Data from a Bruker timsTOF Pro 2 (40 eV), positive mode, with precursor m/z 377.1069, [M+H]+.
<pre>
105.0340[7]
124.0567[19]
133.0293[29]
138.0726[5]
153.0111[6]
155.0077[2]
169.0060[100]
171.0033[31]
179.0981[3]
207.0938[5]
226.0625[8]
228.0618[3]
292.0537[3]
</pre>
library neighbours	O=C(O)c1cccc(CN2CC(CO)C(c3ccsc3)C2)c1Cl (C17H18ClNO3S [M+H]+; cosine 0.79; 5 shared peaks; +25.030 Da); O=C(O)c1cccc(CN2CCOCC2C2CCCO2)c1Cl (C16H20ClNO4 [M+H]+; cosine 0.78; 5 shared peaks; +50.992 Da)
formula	C19H18ClFN2O3
precursor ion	C19H19ClFN2O3+
fragments	226.0625 C11H13ClNO2+; 138.0726 C8H9FN+; 124.0567 C7H7FN+; 105.0340 C7H5O+
smiles	CN(Cc1cccc(C(=O)O)c1Cl)C1CCN(c2ccccc2F)C1=O
name	2-chloro-3-({[1-(2-fluorophenyl)-2-oxopyrrolidin-3-yl](methyl)amino}methyl)benzoic acid
